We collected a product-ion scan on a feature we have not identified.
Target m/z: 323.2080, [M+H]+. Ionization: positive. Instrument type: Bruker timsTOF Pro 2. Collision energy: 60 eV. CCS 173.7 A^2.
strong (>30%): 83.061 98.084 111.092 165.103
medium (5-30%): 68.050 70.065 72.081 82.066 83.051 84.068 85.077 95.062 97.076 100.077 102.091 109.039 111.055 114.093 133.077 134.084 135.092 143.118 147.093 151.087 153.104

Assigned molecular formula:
C16H26N4O3
Report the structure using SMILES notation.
COCCN1CCN(CC2CCOC2c2nccn2C)CC1=O
